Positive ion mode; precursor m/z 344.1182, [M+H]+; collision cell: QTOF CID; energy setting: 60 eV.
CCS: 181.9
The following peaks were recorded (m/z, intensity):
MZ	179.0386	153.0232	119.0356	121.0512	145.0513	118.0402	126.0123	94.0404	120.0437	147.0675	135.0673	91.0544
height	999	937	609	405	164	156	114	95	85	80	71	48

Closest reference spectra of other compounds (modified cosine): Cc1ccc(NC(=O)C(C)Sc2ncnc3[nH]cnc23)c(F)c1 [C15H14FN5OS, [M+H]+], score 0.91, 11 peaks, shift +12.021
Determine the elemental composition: C16H17N5O2S
Fragment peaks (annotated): 179.0386 C7H7N4S+, 153.0232 C5H5N4S+, 121.0512 C5H5N4+, 120.0437 C7H6NO+, 119.0356 C5H3N4+
Give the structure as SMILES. CCOc1ccccc1NC(=O)C(C)Sc1ncnc2[nH]cnc12
